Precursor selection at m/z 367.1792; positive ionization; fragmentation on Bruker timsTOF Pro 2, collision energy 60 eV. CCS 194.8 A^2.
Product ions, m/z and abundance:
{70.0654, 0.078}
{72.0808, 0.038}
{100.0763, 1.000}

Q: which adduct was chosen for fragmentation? [M+H]+. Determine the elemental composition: C19H27ClN2O3. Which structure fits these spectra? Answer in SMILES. C1CCC(Oc2ccc(Cl)cc2NC(=O)C(C)CN2CCOCC2)C1.
